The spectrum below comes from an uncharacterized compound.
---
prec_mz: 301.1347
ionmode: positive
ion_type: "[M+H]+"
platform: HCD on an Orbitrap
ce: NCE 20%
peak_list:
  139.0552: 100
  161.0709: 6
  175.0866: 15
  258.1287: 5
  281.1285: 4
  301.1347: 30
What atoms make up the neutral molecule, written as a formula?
C17H17FN2O2
Identify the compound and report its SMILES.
Fc1c(CNc2ccc3c(c2)C(=O)NCC3)cccc1OC
